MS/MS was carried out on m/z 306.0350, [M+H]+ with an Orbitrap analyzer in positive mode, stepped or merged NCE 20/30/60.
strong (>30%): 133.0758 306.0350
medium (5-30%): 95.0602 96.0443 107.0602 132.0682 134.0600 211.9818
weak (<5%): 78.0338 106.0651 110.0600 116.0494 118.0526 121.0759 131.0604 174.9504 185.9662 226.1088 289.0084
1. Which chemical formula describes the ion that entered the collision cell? C12H13BrN5+
2. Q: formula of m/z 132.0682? C8H8N2+
3. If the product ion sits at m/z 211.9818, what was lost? C5H6N2
4. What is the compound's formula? C12H12BrN5
5. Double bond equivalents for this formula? 9
6. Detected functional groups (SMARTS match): aniline nitrogen; pyridine; pyrimidine; aryl bromide
7. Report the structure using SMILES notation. Brc1cnc(NC2CN(c3ccccn3)C2)nc1
8. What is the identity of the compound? 5-bromo-n-[1-(pyridin-2-yl)azetidin-3-yl]pyrimidin-2-amine
